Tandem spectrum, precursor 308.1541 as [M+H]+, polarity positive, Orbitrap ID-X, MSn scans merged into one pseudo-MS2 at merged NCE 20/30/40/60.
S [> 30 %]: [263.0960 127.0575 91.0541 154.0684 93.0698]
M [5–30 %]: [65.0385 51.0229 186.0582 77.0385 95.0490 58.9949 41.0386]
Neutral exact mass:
307.1467
Molecular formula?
C14H21N5OS
Equivalents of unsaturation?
7
Which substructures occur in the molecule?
amide, pyrazole, thiazole
What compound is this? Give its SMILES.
CN(C)C(=O)c1cn[nH]c1NCc1ncc(C(C)(C)C)s1
